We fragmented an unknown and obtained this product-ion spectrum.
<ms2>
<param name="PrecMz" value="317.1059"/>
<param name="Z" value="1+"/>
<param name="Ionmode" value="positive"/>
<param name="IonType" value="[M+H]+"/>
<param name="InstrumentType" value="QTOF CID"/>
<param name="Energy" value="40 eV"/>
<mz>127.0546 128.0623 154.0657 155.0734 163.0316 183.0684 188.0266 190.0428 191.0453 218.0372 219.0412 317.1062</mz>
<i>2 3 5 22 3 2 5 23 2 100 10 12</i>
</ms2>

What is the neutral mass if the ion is [M+H]+? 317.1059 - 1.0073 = 316.0986 Da.
10 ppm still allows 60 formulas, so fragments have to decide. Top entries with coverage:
C17H17ClN2O2 +2.4 ppm, 93%
C16H17N2O3P +3.0 ppm, 81%
C15H13FN4O3 +4.6 ppm, 90%
We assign C17H17ClN2O2, which fits the MS/MS peaks best (+2.4 ppm; RDBE = 10).
Fragment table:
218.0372 C12H9ClNO+, loss of C5H9NO
190.0428 C11H9ClN+, loss of C6H9NO2
188.0266 C11H7ClN+, loss of C6H11NO2
155.0734 C11H9N+, loss of C6H9ClNO2
154.0657 C11H8N+, loss of C6H10ClNO2
Matched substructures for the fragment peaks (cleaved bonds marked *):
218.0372 *C(=O)c1cncc(-c2ccc(Cl)cc2)c1
190.0428 *c1cncc(-c2ccc(Cl)cc2)c1
188.0266 *c1cncc(-c2ccc(Cl)cc2)c1
155.0734 *c1ccc(-c2cncc(*)c2)cc1
Compound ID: (2R)-4-[5-(4-chlorophenyl)pyridine-3-carbonyl]-2-methylmorpholine; molecular formula C17H17ClN2O2; SMILES CC1CN(C(=O)c2cncc(-c3ccc(Cl)cc3)c2)CCO1
